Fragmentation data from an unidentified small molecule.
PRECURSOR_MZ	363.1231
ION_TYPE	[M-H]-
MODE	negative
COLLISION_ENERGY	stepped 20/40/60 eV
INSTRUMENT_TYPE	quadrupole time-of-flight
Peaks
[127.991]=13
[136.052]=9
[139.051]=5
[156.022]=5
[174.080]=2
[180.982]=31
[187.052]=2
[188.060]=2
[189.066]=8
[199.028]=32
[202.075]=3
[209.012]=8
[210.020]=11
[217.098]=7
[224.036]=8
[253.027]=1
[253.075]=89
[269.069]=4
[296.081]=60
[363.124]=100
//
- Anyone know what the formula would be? C17H21ClN4O3
- Structure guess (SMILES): CCOc1ncc(C(=O)NC(c2nc(C3CC3)no2)C(C)C)cc1Cl
- Identity: 5-chloro-N-[1-(3-cyclopropyl-1,2,4-oxadiazol-5-yl)-2-methylpropyl]-6-ethoxypyridine-3-carboxamide
